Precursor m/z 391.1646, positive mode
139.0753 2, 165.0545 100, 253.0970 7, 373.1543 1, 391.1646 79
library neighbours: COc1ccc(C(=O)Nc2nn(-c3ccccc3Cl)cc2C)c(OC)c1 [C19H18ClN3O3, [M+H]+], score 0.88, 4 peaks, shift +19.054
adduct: [M+H]+
neutral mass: 390.1580
formula: C23H22N2O4
fragments: 253.0970 C15H13N2O2+; 165.0545 C9H9O3+
smiles: COc1cccc(OC)c1C(=O)Nc1cccc(NC(=O)c2ccccc2C)c1
instrument: Orbitrap ID-X
collision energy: NCE 20%
